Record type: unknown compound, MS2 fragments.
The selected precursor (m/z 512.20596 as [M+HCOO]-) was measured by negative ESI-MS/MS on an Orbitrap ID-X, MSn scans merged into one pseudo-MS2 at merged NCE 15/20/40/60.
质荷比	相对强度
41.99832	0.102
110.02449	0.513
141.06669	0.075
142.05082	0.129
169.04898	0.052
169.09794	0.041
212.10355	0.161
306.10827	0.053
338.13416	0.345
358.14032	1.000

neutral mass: 467.2068
precursor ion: C23H31FN3O9-
fragments: 358.14032 C18H20N3O5-; 338.13416 C15H20N3O6-; 110.02449 C5H4NO2-
diagnostic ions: 41.99832 = cyanate
formula: C22H30FN3O7
rdbe: 9
class: Organic acids and derivatives > Peptidomimetics > Hybrid peptides
smiles: COC(=O)CC(NC(=O)C(C)NC(=O)C(NC(=O)OCc1ccccc1)C(C)C)C(=O)CF
